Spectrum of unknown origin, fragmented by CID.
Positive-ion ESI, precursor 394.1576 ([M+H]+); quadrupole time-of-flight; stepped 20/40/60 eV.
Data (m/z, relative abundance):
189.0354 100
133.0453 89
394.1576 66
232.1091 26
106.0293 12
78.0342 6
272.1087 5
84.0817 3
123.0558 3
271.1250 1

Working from [M+H]+: M = 394.1576 - 1.0073 = 393.1503 Da.
Of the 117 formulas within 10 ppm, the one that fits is C22H20FN3O3 (+3.7 ppm, RDBE 14).
Main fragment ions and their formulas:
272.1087 C16H15FNO2+, loss of C6H6N2O
189.0354 C11H6FO2+, loss of C11H15N3O
133.0453 C9H6F+, loss of C13H15N3O3
78.0342 C5H4N+, loss of C17H17FN2O3
Fragment-to-structure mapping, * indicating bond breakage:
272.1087 *C1CCN(C(=O)c2ccc(-c3ccc(F)cc3)o2)CC1
189.0354 *C(=O)c1ccc(-c2ccc(F)cc2)o1
78.0342 *c1cccnc1
The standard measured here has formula C22H20FN3O3 and structure C1CN(C(=O)c2ccc(-c3ccc(F)cc3)o2)CCC1NC(=O)c1cccnc1.
